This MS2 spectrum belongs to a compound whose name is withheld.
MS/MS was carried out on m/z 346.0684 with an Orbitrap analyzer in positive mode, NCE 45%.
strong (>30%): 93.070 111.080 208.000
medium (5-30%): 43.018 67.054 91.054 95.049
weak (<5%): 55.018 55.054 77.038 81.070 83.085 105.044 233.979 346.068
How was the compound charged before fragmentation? [M+H]+
Assign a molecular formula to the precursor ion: C16H16N3O2S2+
Peak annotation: 208.000 C8H6N3S2+, 111.080 C7H11O+, 95.049 C6H7O+, 93.070 C7H9+, 91.054 C7H7+, 81.070 C6H9+, 67.054 C5H7+, 43.018 C2H3O+
Q: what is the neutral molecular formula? C16H15N3O2S2
Proposed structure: O=C(Nc1nc2ccc3scnc3c2s1)C1OCC2CCCC21
